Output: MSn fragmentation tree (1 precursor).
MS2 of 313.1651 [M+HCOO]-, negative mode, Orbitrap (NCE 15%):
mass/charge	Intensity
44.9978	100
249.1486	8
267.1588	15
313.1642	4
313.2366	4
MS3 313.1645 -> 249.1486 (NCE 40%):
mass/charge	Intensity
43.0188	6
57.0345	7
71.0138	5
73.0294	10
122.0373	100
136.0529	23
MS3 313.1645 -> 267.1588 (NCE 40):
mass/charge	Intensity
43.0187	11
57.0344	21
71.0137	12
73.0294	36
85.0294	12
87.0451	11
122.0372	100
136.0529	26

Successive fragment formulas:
C16H25O6- -(CH4O3)-> C15H21O3-
C16H25O6- -(CH2O2)-> C15H23O4-
From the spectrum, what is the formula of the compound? C15H24O4. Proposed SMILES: C=C(C)C1CC(O)C(C)C12CC(O)C1(C)OC1C2O.
